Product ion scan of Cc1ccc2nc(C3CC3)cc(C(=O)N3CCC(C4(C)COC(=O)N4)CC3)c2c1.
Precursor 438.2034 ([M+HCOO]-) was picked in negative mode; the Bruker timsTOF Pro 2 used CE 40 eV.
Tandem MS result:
TALL (30-100%): [182.098 [C13H12N-] 293.166 [C19H21N2O-] 392.197 [C23H26N3O3-]]
MEDIUM (5-30%): [98.025 [C4H4NO2-] 225.105 [C14H13N2O-] 348.206 [C22H26N3O-] 364.203 [C22H26N3O2-]]
SHORT (0-5%): [99.033 [C4H5NO2-] 166.089 [C9H12NO2-] 321.164 349.190 [C22H25N2O2-]]
CCS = 213.4
